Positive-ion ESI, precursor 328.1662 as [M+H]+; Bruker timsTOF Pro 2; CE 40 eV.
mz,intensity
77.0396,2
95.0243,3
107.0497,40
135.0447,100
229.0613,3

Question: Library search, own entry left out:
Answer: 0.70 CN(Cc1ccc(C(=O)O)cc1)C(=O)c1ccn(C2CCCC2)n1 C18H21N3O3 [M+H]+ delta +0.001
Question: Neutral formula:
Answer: C18H21N3O3
Question: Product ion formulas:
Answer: 135.0447 C8H7O2+, 107.0497 C7H7O+, 95.0243 C4H3N2O+
Question: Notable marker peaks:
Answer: 77.0396 = phenyl
Question: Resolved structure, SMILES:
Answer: CN(Cc1ccc(C(=O)O)cc1)C(=O)c1ccnn1C1CCCC1
